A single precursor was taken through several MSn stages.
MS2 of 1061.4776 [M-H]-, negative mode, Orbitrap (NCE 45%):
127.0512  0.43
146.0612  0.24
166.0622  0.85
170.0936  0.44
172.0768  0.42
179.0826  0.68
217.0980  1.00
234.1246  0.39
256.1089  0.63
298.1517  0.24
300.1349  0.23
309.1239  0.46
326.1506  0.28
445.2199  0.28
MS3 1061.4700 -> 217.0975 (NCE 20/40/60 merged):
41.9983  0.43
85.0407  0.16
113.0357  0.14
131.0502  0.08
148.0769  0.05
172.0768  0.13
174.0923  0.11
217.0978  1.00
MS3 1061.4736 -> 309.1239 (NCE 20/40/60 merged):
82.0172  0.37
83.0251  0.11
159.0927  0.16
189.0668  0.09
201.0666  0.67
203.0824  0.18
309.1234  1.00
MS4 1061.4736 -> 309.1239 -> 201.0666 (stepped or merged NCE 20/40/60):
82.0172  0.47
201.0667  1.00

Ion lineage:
C54H65N10O13- -(C42H52N8O11)-> C12H13N2O2-
{"formula": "C54H66N10O13", "smiles": "CC(NC(=O)C(Cc1ccccc1)NC(=O)C(CCC(N)=O)NC(=O)CNC(=O)C1CCCN1C(=O)C(Cc1ccccc1)NC(=O)C(N)Cc1ccc(O)cc1)C(=O)NC(Cc1ccccc1)C(=O)NC(CO)C(=O)O", "name": "chemerin C-terminal peptide"}
